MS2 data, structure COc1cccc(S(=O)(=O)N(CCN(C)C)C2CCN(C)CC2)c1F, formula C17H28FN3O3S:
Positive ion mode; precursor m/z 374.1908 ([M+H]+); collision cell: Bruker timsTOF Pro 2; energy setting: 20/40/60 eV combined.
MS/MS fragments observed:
# tall, above 30% of base peak
374.1920 [C17H29FN3O3S+] / 98.0970 [C6H12N+] / 329.1334 [C15H22FN2O3S+]
# short, below 5%
96.0812 [C6H10N+] / 70.0658 [C4H8N+] / 277.1024 [C11H18FN2O3S+]
